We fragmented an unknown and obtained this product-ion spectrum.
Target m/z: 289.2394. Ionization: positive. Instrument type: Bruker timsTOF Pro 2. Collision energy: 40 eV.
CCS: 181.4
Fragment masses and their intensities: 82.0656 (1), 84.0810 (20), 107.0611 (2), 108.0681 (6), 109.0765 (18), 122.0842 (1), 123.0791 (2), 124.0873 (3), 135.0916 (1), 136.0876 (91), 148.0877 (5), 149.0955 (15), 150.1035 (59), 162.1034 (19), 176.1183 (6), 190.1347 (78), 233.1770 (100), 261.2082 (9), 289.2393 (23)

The [M+H]+ assignment implies a neutral mass of 289.2394 - 1.0073 = 288.2321 Da.
Searched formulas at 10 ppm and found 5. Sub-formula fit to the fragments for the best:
C14H29FN4O -1.4 ppm, 7%
C17H28N4 +2.5 ppm, 100%
C16H32O4 +7.2 ppm, 25%
Annotation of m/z 84.0810 as C5H10N+ requires C17H28N4; C16H32O4 cannot supply it.
C17H28N4 was retained as the molecular formula: +2.5 ppm, RDBE 6, best fragment agreement.
Main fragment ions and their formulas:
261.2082 C15H25N4+, loss of ethylene (C2H4)
233.1770 C13H21N4+, loss of C4H8
190.1347 C11H16N3+, loss of C6H13N
162.1034 C9H12N3+, loss of C8H17N
150.1035 C8H12N3+, loss of C9H17N
149.0955 C8H11N3+, loss of C9H18N
136.0876 C7H10N3+, loss of C10H19N
109.0765 C6H9N2+, loss of C11H20N2
84.0810 C5H10N+, loss of C12H19N3; tetrahydropyridinium (piperidine type)
The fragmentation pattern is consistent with Cc1cc(N2CCC(NC3CCC3(C)C)CC2)nc(C)n1, formula C17H28N4.
Stereo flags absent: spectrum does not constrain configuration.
